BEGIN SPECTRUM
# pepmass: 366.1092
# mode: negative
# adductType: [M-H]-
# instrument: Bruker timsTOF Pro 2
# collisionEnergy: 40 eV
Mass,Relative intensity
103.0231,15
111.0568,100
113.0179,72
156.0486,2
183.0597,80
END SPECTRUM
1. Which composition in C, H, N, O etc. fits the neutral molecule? C17H19F2N3O2S
2. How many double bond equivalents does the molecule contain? 9
3. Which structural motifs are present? amide; benzene ring; thiazole; aryl fluoride
4. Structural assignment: CC(C)C(=O)Nc1nc(CC(=O)NC(C)c2ccc(F)cc2F)cs1
